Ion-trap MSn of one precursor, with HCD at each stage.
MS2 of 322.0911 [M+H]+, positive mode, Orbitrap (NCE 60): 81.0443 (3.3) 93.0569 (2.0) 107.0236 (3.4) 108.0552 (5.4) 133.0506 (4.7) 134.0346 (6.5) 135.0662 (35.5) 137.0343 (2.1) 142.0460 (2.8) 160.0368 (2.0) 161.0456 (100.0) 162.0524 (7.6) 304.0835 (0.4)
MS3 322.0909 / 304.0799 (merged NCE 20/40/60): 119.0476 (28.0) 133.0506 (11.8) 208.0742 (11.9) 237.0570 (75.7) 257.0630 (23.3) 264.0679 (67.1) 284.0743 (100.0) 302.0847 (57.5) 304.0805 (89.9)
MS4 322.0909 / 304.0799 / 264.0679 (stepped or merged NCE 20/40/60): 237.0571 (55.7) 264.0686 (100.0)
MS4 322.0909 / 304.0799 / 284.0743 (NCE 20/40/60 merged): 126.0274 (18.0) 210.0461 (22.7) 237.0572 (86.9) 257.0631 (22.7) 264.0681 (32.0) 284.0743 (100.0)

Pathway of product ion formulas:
C14H11F3N5O+, minus H2O gives C14H9F3N5+, minus F2H2 gives C14H7FN5+
C14H11F3N5O+, minus H2O gives C14H9F3N5+, minus FH gives C14H8F2N5+
{"formula": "C14H10F3N5O", "name": "3-{[1,2,4]TRIAZOLO[1,5-A]PYRIDIN-8-YL}-1-[3-(TRIFLUOROMETHYL)PHENYL]UREA", "smiles": "O=C(Nc1cccc(C(F)(F)F)c1)Nc1cccn2ncnc12"}
